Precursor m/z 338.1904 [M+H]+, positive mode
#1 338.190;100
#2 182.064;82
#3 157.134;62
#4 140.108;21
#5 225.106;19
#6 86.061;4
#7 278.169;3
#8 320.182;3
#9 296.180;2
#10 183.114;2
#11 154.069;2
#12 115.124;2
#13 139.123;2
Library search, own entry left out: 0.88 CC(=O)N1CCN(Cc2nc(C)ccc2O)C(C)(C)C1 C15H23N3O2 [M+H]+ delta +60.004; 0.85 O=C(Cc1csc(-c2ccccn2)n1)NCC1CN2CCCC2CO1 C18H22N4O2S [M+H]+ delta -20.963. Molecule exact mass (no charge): 337.1824. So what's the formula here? C17H27N3O2S. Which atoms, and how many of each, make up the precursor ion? C17H28N3O2S+. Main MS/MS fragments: 225.106 C11H17N2OS+, 182.064 C9H12NOS+, 157.134 C8H17N2O+, 140.108 C8H14NO+, 86.061 C4H8NO+. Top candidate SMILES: CC(=O)N1CCN(C(=O)Cc2nc(C(C)C)c(C)s2)C(C)(C)C1. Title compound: 1-(4-acetyl-2,2-dimethylpiperazin-1-yl)-2-[5-methyl-4-(propan-2-yl)-1,3-thiazol-2-yl]ethan-1-one. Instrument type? Bruker timsTOF Pro 2. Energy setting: 20 eV. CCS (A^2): 186.0.
